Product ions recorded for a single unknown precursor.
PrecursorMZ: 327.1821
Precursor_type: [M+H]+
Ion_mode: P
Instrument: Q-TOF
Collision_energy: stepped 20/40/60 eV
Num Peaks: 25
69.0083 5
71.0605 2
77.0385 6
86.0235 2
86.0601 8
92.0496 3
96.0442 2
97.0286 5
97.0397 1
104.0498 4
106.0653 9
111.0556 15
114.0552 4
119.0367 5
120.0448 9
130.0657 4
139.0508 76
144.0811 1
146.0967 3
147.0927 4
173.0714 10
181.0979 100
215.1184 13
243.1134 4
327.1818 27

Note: [M+H]+ assumed; M = 327.1821 - 1.0073 = 326.1748 Da.
10 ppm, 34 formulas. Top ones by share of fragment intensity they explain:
C18H22N4O2 +1.7 ppm, 98%
C15H23FN4O3 -1.8 ppm, 90%
C16H27N2O3P -3.4 ppm, 89%
On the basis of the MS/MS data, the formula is C18H22N4O2 (+1.7 ppm; 10 rings and double bonds).
Fragment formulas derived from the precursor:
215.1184 C13H15N2O+, loss of C5H8N2O
181.0979 C9H13N2O2+, loss of C9H10N2
173.0714 C10H9N2O+, loss of C8H14N2O
139.0508 C6H7N2O2+, loss of C12H16N2
120.0448 C7H6NO+, loss of C11H17N3O
111.0556 C5H7N2O+, loss of C13H16N2O
106.0653 C7H8N+, loss of C11H15N3O2
Substructure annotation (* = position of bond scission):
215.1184 *CCCC(=O)N(CCC#N)c1ccccc1
181.0979 *C(=O)CCCc1nc(C(C)C)no1
173.0714 *C(=O)N(CCC#N)c1ccccc1
139.0508 *C(=O)CCCc1nc(*)no1
Match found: C18H22N4O2 / CC(C)c1noc(CCCC(=O)N(CCC#N)c2ccccc2)n1
Isomers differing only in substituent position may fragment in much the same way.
